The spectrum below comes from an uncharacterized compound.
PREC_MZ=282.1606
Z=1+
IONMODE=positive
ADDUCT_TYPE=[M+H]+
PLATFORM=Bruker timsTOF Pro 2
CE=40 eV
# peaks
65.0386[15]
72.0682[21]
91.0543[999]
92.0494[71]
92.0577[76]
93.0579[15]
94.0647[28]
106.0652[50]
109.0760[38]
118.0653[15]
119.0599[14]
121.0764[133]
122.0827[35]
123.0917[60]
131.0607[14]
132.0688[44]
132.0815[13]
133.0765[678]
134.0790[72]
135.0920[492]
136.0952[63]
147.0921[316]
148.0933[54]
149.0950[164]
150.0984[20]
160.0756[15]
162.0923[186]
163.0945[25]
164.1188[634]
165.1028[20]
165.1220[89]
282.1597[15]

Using [M+H]+, the arithmetic 282.1606 - 1.0073 gives 281.1533 Da for M.
Even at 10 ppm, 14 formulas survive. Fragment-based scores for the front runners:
C17H19N3O +1.8 ppm, 90%
C14H20FN3O2 -2.2 ppm, 92%
C7H17F2N9O +3.2 ppm, 70%
C7H20FN9S -4.7 ppm, 57%
C10H16FN9 +7.3 ppm, 86%
Fragment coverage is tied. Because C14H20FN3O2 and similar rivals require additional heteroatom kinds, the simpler C17H19N3O is chosen (+1.8 ppm; RDBE 10).
Explained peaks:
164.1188 C9H14N3+, loss of C8H6O
162.0923 C10H12NO+, loss of C7H8N2
147.0921 C9H11N2+, loss of C8H9NO
135.0920 C8H11N2+, loss of C9H9NO
133.0765 C8H9N2+, loss of C9H11NO
121.0764 C7H9N2+, loss of C10H11NO
91.0543 C7H7+, loss of C10H13N3O; benzyl/tropylium
Substructure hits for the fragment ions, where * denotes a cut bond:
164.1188 *N1CCN(C)c2ncccc2C1
147.0921 *CCN(C)c1ncccc1C*
91.0543 *Cc1ccccc1
We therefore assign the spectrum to CN1CCN(C(=O)Cc2ccccc2)Cc2cccnc21, a compound of formula C17H19N3O.
